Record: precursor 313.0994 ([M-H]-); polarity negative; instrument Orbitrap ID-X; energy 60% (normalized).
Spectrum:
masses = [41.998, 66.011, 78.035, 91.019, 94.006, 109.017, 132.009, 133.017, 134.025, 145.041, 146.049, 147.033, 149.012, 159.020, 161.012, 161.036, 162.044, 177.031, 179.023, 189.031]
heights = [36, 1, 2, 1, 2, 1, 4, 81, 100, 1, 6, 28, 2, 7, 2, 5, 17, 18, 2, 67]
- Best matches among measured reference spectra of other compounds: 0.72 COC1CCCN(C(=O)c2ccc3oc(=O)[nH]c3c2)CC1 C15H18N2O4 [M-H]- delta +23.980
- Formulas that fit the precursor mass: C17H15FN2O3 (0.0 ppm), C15H17F3N2S (+0.7 ppm), C19H19ClO2 (-2.2 ppm), C12H18F4N2OS (-2.9 ppm), C13H24Cl2O4 (+4.8 ppm); 27 CHNOPSFCl formulas within 5 ppm
- Give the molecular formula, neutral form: C17H15FN2O3
- Characteristic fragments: 41.998 = cyanate
- rdbe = 11
- Assigned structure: CC(CNC(=O)c1cccc2[nH]c(=O)oc12)c1cccc(F)c1
